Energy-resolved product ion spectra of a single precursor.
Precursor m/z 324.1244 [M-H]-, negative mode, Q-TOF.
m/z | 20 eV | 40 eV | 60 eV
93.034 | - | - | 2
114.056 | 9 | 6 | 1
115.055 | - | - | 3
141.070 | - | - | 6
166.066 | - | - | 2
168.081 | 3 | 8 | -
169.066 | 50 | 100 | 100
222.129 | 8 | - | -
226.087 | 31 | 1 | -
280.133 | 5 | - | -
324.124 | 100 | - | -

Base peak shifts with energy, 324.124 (C19H18NO4-) first, then 169.066 (C12H9O-) at the top of the ramp.
- Annotate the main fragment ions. 226.087 C14H12NO2-, 169.066 C12H9O-
- Candidate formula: C19H19NO4
- Top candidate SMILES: O=C(O)C1CCN(C(=O)COc2ccccc2-c2ccccc2)C1
